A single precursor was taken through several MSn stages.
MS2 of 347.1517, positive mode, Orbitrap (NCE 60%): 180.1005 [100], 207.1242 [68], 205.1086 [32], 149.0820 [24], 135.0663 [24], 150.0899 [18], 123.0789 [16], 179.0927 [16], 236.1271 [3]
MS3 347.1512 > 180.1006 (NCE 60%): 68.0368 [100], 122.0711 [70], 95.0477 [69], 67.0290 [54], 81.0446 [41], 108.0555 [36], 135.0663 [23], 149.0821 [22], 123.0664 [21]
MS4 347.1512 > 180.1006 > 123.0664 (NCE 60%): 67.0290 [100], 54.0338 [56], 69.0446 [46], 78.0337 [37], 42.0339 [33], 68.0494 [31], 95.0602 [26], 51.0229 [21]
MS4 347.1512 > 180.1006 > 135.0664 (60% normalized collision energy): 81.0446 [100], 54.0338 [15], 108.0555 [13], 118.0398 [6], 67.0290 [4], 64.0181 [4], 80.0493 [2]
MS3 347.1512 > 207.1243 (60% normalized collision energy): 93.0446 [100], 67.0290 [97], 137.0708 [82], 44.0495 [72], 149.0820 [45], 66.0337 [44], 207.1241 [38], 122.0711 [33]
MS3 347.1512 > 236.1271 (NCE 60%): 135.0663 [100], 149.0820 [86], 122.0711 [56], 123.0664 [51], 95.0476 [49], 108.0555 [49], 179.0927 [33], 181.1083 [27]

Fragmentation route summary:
C17H20FN4O3+ -(C9H8FO2)-> C8H12N4O+ -(C3H5O)-> C5H7N4+
C17H20FN4O3+ -(C9H8FO2)-> C8H12N4O+ -(C2H5O)-> C6H7N4+
C17H20FN4O3+ -(C7H5FO2)-> C10H15N4O+
{"adduct": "[M+H]+", "formula": "C17H19FN4O3", "smiles": "CC(Oc1ccc(F)cc1)C(=O)Nc1cc(N2CCOCC2)ncn1"}
